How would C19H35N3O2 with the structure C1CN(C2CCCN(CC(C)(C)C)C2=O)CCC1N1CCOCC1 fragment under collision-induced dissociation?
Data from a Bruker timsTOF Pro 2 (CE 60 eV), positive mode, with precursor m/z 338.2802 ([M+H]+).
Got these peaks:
strong (>30%): 70.066 82.066 84.081 99.092 136.113 138.128 140.144
medium (5-30%): 68.050 111.092 112.076 123.092 124.113 142.159 168.163 197.166
CCS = 179.6
